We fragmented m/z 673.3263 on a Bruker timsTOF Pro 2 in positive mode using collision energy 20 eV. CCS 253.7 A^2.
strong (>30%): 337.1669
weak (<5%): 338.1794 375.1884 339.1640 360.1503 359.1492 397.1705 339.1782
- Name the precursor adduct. [2M+H]+
- What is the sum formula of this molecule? C19H20N4O2
- Which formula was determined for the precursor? C38H41N8O4+
- Determine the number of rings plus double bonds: 12
